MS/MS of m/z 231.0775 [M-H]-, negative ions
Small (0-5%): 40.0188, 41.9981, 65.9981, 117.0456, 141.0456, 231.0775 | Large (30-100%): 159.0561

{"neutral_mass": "232.0848", "formula": "C12H12N2O3", "precursor_ion": "C12H11N2O3-", "rdbe": "8", "smiles": "n1(CCC(=O)O)c(C)nc2ccccc2c1=O", "name": "3-(2-METHYL-4-OXO-4H-QUINAZOLIN-3-YL)-PROPIONIC ACID", "instrument": "Orbitrap ID-X", "collision_energy": "NCE 15/20/60 merged"}
